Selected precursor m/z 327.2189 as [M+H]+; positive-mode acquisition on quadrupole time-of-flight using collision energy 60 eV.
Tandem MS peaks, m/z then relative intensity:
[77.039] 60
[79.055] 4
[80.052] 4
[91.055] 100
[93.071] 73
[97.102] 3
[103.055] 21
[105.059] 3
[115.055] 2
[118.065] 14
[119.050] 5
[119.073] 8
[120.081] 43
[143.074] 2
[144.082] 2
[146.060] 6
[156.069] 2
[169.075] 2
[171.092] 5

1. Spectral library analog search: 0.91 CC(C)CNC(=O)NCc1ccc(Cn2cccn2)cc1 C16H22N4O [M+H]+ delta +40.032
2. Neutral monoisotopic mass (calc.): 326.2107
3. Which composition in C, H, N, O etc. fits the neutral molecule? C19H26N4O
4. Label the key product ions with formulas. 120.081 C8H10N+, 103.055 C8H7+, 93.071 C7H9+, 91.055 C7H7+, 77.039 C6H5+
5. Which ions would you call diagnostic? 91.055 = benzyl/tropylium, 77.039 = phenyl
6. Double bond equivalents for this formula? 9
7. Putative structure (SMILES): c1cnn(Cc2ccc(CNC(=O)NC3CCCC3(C)C)cc2)c1
